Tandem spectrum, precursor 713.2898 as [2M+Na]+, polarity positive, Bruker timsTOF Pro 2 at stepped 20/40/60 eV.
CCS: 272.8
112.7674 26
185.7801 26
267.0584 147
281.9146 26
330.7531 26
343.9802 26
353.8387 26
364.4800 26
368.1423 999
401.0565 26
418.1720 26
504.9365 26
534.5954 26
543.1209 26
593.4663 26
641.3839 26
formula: C18H23N3O2S
smiles: Cc1c(-c2ccccc2)[nH]c(SCCN2CCOC(C)C2)nc1=O
